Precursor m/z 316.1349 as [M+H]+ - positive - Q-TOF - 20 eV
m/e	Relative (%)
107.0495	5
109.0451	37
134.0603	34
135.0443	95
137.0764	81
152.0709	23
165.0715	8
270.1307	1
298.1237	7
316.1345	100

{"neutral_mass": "315.1271", "candidate_formulas": "C18H18FNO3 (+1.8 ppm), C15H23Cl2N3 (+2.3 ppm), C18H21NO2S (-5.3 ppm), C13H21N3O4S (+7.4 ppm), C13H16F3N5O (-9.7 ppm); 42 CHNOPSFCl formulas within 10 ppm", "formula": "C18H18FNO3", "diagnostic_ions": "109.0451 = fluorobenzyl", "rdbe": "10", "groups": "carboxylic acid, amide, benzene ring, aryl fluoride", "smiles": "CC(Cc1cccc(F)c1)C(=O)NCc1ccc(C(=O)O)cc1", "name": "4-({2-[(3-fluorophenyl)methyl]propanamido}methyl)benzoic acid"}
